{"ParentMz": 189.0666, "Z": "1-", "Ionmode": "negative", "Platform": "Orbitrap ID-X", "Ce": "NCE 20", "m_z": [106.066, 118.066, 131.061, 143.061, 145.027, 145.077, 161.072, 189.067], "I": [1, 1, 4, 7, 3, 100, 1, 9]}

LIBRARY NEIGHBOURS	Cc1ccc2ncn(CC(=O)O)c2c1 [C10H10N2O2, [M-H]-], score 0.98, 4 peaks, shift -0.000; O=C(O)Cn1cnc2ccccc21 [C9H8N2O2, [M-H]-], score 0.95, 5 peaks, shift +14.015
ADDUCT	[M-H]-
NEUTRAL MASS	190.0742
FORMULA	C10H10N2O2
NEUTRAL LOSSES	CO2 (carbon dioxide) to 145.077; CH2O2 (formic acid (or H2O + CO)) to 143.061
SMILES	Cc1ccc2c(c1)ncn2CC(=O)O
NAME	2-(5-methyl-1H-1,3-benzodiazol-1-yl)acetic acid
